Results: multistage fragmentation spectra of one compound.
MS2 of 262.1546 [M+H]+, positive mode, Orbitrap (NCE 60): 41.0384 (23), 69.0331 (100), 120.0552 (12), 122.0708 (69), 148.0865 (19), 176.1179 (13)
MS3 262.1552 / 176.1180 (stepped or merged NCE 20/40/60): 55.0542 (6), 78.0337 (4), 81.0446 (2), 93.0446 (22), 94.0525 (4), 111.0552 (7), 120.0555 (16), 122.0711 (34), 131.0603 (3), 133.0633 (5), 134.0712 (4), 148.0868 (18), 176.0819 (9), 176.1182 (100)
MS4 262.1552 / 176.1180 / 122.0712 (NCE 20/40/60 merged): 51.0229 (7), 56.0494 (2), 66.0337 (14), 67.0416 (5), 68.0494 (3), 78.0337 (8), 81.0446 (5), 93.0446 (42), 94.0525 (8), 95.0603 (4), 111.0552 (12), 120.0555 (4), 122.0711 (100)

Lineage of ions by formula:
C14H20N3O2+, minus C4H6O2 gives C10H14N3+, minus C4H6 gives C6H8N3+
{"formula": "C14H19N3O2", "smiles": "O=C(Nc1cccnc1N1CCC(O)CC1)C1CC1"}
